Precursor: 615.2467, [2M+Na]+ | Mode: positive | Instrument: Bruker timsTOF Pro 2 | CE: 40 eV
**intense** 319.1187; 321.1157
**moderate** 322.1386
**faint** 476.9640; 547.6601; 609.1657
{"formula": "C15H21ClN2O2", "precursor_ion": "C30H42Cl2N4NaO4+"}
